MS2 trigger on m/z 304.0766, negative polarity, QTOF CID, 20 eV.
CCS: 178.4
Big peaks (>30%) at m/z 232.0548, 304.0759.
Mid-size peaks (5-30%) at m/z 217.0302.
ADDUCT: [M-H]-
FORMULA: C14H15N3O3S
SMILES: COc1ccc(-c2nnc(N3CCCC3C(=O)O)s2)cc1
